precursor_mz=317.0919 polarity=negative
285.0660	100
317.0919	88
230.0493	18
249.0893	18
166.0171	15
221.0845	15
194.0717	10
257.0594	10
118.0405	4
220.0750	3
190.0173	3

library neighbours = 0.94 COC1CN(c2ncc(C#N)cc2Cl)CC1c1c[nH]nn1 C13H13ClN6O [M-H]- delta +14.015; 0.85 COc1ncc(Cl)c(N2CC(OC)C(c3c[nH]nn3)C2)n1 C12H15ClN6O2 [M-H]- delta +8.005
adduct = [M-H]-
neutral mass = 318.0996
candidate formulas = C14H23ClN2S2 (+0.2 ppm), C14H15ClN6O (-1.3 ppm), C11H24ClFN2OS2 (-3.4 ppm), C16H24Cl2S (+5.0 ppm); 66 CHNOPSFCl formulas within 10 ppm
formula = C14H15ClN6O
precursor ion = C14H14ClN6O-
fragments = 285.0660 C13H10ClN6-, 249.0893 C13H9N6-, 230.0493 C12H9ClN3-
neutral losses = CH4O (methanol) to 285.0660
smiles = COC1CN(c2ncc(Cl)c(C)c2C#N)CC1c1c[nH]nn1
instrument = Bruker timsTOF Pro 2
collision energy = 20 eV
ccs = 250.2
